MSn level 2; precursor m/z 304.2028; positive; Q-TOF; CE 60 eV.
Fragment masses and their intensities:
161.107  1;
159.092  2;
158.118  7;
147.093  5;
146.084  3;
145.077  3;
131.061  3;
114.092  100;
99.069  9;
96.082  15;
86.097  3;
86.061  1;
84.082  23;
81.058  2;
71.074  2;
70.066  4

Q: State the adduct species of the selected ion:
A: [M+H]+
Q: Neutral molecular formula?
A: C17H25N3O2
Q: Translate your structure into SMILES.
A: Cc1cc2ncn(CC(O)CN3CCOC(C)C3)c2cc1C
Q: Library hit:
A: 1-(5,6-dimethyl-1H-1,3-benzodiazol-1-yl)-3-(2-methylmorpholin-4-yl)propan-2-ol
